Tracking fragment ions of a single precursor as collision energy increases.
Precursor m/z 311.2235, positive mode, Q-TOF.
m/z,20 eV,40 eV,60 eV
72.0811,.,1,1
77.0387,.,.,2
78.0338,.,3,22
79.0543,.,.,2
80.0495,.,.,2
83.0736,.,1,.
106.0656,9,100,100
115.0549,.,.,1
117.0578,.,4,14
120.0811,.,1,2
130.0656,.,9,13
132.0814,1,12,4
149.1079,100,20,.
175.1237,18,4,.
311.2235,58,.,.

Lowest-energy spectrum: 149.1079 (C9H13N2+) on top. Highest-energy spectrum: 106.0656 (C7H8N+) on top.
{"adduct": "[M+H]+", "formula": "C19H26N4", "smiles": "CC(c1ccccn1)N(C)CC1CCN(C)C1c1cccnc1"}
